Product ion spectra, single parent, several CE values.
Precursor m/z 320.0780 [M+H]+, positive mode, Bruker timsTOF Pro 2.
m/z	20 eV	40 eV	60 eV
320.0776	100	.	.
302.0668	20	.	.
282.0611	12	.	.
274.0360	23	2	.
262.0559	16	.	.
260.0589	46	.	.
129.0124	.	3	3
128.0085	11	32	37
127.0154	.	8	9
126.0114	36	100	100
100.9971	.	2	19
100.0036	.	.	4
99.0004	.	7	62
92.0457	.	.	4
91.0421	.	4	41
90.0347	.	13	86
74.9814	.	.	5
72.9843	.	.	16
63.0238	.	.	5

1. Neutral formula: C13H13ClF3N3O
2. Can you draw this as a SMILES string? OCCCc1cn(Cc2ccc(Cl)cn2)nc1C(F)(F)F
